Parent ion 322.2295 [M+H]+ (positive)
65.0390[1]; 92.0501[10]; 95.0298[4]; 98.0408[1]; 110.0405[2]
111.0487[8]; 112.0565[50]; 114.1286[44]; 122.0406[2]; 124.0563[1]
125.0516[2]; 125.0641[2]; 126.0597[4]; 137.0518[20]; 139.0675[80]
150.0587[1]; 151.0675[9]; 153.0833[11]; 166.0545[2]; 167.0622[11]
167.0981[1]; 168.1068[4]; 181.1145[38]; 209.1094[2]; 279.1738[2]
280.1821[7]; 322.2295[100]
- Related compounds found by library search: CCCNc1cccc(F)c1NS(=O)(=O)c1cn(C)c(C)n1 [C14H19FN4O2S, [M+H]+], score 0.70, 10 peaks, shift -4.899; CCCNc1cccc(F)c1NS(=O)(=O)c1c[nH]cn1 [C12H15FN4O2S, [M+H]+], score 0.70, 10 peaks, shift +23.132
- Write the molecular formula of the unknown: C18H28FN3O
- Peak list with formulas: 181.1145 C10H14FN2+; 139.0675 C7H8FN2+; 137.0518 C7H6FN2+; 114.1286 C7H16N+; 112.0565 C6H7FN+
- Substructures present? amide; aniline nitrogen; benzene ring; aryl fluoride; long alkyl chain
- Known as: 1-(azocan-1-yl)-2-({5-fluoro-2-[(propan-2-yl)amino]phenyl}amino)ethan-1-one
- Structure, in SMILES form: CC(C)Nc1ccc(F)cc1NCC(=O)N1CCCCCCC1
- Instrument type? Bruker timsTOF Pro 2
- Collision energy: 20/40/60 eV combined
- Collision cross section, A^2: 179.0
